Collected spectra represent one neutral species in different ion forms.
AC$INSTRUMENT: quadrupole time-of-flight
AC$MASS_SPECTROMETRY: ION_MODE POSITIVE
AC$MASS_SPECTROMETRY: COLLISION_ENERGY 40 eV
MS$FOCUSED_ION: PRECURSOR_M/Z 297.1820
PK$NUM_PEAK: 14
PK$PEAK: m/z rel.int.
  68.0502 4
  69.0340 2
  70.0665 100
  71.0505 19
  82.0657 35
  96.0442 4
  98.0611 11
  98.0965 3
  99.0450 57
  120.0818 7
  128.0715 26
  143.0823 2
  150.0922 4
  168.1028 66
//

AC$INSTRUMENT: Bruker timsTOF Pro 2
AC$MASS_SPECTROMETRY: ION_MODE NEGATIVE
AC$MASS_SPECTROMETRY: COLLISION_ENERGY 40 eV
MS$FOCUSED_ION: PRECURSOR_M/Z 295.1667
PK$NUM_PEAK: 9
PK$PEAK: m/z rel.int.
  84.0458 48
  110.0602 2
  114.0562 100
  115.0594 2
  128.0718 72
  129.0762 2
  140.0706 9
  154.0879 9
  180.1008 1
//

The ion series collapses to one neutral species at 296.1747 from 297.1820 as [M+H]+, 296.1740 from 295.1667 as [M-H]-.
{"formula": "C15H24N2O4", "fragments": "from the [M-H]- precursor, 154.0879 C8H12NO2-, 140.0706 C7H10NO2-, 128.0718 C6H10NO2-, 114.0562 C5H8NO2-, 84.0458 C4H6NO-", "smiles": "O=C(O)CN(CC1CC1)C1CC(NC(=O)C2CCOC2)C1", "name": "2-[(cyclopropylmethyl)[3-(oxolane-3-amido)cyclobutyl]amino]acetic acid"}
